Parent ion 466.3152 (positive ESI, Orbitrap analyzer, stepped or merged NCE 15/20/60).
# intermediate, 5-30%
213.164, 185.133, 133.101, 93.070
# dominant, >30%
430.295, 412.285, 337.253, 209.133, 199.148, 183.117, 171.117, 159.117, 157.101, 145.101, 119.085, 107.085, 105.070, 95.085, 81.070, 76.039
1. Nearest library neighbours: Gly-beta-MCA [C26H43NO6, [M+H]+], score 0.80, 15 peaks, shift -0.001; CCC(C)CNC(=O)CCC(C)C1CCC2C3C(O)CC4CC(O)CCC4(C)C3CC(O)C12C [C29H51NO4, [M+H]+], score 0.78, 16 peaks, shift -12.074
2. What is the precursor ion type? [M+H]+
3. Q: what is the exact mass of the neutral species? 465.3090
4. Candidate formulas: C21H44ClN5O4 (-0.6 ppm), C26H43NO6 (-2.4 ppm), C20H41F2N7OS (+3.8 ppm), C27H47NOS2 (-4.3 ppm); 21 CHNOPSFCl formulas within 5 ppm
5. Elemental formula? C26H43NO6
6. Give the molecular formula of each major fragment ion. 430.295 C26H40NO4+, 412.285 C26H38NO3+, 337.253 C24H33O+, 157.101 C12H13+, 119.085 C9H11+, 105.070 C8H9+, 81.070 C6H9+, 76.039 C2H6NO2+
7. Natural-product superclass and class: Terpenoids > Steroids
8. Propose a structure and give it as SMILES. CC(CCC(=O)NCC(=O)O)C1CCC2C3C(O)CC4CC(O)CCC4(C)C3CC(O)C12C
9. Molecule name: Glycocholic acid
